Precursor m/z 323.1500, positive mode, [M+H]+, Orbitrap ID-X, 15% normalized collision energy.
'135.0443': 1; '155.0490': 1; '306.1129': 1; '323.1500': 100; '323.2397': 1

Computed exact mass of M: 322.1430. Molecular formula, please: C18H18N4O2. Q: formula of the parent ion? C18H19N4O2+. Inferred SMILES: COc1ccc(C(=O)NCc2cncc(-c3cnn(C)c3)c2)cc1.
